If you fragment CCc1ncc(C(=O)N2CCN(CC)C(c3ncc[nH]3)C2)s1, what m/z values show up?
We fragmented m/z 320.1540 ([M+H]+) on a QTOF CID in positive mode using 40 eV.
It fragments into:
[69.0450,10] <C3H5N2+>
[97.0768,14] <C5H9N2+>
[111.0926,27] <C6H11N2+>
[112.0224,36] <C5H6NS+>
[112.1004,100] <C6H12N2+>
[140.0173,69] <C6H6NOS+>
[164.0952,10]
[252.1168,23] <C12H18N3OS+>
